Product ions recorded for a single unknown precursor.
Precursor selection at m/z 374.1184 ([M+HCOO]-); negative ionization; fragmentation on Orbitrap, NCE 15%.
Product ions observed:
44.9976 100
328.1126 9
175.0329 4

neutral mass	329.1198
precursor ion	C18H20N3O4S-
fragments	328.1126 C17H18N3O2S-
neutral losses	CH2O2 (formic acid from the adduct) to 328.1126
formula	C17H19N3O2S
rdbe	10
groups	amide, methoxy, benzene ring, imidazole, thiazole
smiles	COCCNC(=O)CCc1csc2nc(-c3ccccc3)cn12
